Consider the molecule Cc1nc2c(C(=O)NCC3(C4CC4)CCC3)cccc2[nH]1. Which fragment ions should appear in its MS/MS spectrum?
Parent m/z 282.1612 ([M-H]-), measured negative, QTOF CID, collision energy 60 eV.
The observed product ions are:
[156.0565 (88)[C9H6N3-] 131.0610 (800)[C8H7N2-] 130.0532 (999)[C8H6N2-] 129.0452 (26)[C8H5N2-] 115.0297 (204)[C7H3N2-]]
Collision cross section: 171.3
